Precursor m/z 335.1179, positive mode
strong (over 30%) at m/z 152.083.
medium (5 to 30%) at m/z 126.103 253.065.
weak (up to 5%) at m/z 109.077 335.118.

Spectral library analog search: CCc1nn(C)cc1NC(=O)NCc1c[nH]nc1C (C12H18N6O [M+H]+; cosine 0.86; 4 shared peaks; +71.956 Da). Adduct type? [M+H]+. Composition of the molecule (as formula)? C15H18N4O3S. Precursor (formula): C15H19N4O3S+. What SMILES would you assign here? Cc1cnn(CCNC(=O)NC2CS(=O)(=O)c3ccccc32)c1. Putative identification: 1-(1,1-dioxo-2,3-dihydro-1lambda6-benzothiophen-3-yl)-3-[2-(4-methyl-1H-pyrazol-1-yl)ethyl]urea. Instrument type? Bruker timsTOF Pro 2. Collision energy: 20 eV. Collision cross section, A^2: 177.2.
